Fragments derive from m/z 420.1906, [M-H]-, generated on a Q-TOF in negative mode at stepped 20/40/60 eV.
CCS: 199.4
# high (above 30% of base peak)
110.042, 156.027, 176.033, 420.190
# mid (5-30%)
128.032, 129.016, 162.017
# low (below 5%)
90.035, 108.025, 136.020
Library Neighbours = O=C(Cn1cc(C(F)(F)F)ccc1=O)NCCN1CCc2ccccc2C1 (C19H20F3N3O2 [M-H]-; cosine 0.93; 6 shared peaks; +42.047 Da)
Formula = C22H26F3N3O2
Fragments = 176.033 C7H5F3NO-; 156.027 C7H4F2NO-; 129.016 C6H3F2O-
Groups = amide; tertiary amine; benzene ring; pyridine; piperidine; trifluoromethyl
Smiles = CC1CCCN(Cc2ccccc2CNC(=O)Cn2cc(C(F)(F)F)ccc2=O)C1
